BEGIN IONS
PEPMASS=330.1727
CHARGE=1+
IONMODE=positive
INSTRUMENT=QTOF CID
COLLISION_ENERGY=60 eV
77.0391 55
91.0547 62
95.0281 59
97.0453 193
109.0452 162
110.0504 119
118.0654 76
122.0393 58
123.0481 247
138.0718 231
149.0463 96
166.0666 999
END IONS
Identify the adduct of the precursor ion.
[M+H]+
Anyone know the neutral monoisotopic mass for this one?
329.1652
Base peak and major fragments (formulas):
166.0666 C9H9FNO+; 138.0718 C8H9FN+; 123.0481 C7H6FN+
Fragment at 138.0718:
C8H9FN+
Neutral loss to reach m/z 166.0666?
C8H12N4
Neutral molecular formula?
C17H20FN5O
How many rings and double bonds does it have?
10
What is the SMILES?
CN(C)c1ccc(C(=O)Nc2cncnc2N2CCCC2)c(F)c1
